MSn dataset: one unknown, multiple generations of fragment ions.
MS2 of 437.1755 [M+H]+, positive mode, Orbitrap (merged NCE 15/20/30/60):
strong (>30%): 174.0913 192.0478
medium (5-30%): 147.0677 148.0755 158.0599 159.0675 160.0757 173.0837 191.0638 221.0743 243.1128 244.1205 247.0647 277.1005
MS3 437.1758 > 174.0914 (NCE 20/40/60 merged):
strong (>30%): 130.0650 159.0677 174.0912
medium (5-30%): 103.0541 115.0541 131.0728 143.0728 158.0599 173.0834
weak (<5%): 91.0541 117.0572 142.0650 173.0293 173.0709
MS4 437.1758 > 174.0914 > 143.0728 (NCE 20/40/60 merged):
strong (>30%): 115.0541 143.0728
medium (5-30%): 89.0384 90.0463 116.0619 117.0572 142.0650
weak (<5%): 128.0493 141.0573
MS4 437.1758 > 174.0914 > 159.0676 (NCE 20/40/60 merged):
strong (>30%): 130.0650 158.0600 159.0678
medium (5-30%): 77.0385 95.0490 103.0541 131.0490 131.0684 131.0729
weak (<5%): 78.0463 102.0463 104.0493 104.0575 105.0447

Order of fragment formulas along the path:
C22H25N6O2S+ -(C11H13N5OS)-> C11H12NO+ -(CH3O)-> C10H9N+
C22H25N6O2S+ -(C11H13N5OS)-> C11H12NO+ -(CH3)-> C10H9NO+
Question: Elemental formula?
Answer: C22H24N6O2S
Question: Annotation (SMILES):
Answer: COc1ccc2c(CCNC(=O)C(C)Sc3nnnn3-c3cccc(C)c3)c[nH]c2c1
